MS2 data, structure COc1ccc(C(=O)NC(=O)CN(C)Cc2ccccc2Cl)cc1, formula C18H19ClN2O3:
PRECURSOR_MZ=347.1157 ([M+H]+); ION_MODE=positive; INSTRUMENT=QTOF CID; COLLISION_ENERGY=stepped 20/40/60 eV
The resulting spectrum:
mz,intensity
77.039,16
89.039,5
92.026,7
99.000,2
107.049,10
125.015,100
134.060,27
135.044,99
152.070,2
156.058,5
168.058,47
192.066,33
196.052,4
347.116,20
CCS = 182.8
